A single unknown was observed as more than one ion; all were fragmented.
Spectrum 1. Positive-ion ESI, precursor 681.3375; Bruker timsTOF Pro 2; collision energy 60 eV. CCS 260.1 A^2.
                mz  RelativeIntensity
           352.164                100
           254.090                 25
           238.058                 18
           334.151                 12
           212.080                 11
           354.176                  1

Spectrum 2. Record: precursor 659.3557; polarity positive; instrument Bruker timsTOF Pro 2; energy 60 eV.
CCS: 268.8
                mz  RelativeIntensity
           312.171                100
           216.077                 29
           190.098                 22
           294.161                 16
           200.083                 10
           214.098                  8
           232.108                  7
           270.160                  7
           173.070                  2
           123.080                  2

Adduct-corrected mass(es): 329.1741 from 681.3375 as [2M+Na]+, 329.1742 from 659.3557 as [2M+H]+.
Give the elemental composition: C18H23N3O3. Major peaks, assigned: from the [2M+H]+ precursor, 312.171 C18H22N3O2+, 294.161 C18H20N3O+, 216.077 C11H10N3O2+, 200.083 C11H10N3O+, 190.098 C10H12N3O+. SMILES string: Cc1c[nH]c(=O)n1-c1cccc(NC(=O)CC2(O)CCCCC2)c1. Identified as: 2-(1-hydroxycyclohexyl)-N-[3-(5-methyl-2-oxo-2,3-dihydro-1H-imidazol-1-yl)phenyl]acetamide.
